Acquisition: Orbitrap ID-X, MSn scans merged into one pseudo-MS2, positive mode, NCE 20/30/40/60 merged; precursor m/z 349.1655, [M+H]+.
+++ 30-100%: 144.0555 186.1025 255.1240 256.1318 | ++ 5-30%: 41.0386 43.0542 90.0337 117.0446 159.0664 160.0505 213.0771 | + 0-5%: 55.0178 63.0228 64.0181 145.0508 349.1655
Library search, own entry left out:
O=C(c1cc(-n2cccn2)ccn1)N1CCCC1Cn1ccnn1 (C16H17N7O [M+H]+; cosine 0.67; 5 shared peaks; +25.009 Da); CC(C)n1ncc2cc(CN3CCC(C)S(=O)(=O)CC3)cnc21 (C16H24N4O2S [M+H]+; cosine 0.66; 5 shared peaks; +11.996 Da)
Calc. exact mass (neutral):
348.1586
Which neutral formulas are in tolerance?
C12H21F5N4O2 (-0.7 ppm), C20H20N4O2 (-1.2 ppm), C14H25ClF4N2O (-2.7 ppm), C13H20N10S (-3.1 ppm), C13H26F2O8 (-3.9 ppm); 31 CHNOPSFCl formulas within 5 ppm
Neutral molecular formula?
C20H20N4O2
Assign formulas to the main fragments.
255.1240 C14H15N4O+, 213.0771 C11H9N4O+, 159.0664 C8H7N4+
What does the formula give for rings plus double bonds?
13
Can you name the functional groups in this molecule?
benzene ring; imidazole
Report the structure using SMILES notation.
CCCn1cnc2ccc(-c3noc(C(C)Oc4ccccc4)n3)cc21
Proposed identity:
6-[5-(1-PHENOXYETHYL)-1,2,4-OXADIAZOL-3-YL]-1-PROPYL-1H-1,3-BENZODIAZOLE
